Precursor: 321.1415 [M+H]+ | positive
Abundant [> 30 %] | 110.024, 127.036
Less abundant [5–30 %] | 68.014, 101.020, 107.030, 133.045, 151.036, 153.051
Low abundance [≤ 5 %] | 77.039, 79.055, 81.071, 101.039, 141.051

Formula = C17H18F2N2O2
Precursor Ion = C17H19F2N2O2+
Smiles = Cc1ocnc1C(=O)NCC1(c2cccc(F)c2F)CCCC1
Instrument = Bruker timsTOF Pro 2
Collision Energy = 60 eV
Ccs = 167.5
